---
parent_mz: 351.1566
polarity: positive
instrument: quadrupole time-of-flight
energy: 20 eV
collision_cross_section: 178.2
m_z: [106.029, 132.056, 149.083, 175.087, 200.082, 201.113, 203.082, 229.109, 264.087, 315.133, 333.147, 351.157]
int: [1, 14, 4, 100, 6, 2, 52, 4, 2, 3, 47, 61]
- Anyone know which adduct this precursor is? [M+H]+
- What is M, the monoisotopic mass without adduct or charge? 350.1491
- Parent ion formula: C18H19N6O2+
- Which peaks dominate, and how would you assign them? 333.147 C18H17N6O+; 203.082 C11H11N2O2+; 175.087 C10H11N2O+
- Give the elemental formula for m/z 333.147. C18H17N6O+
- What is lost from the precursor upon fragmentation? H2O (water) to 333.147
- Empirical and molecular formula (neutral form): C18H18N6O2
- Rings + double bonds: 13
- What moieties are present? amide, pyridine, pyrrolidine
- Structure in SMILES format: O=C(NCc1nnc2ccccn12)C1CCCN1C(=O)c1ccccn1
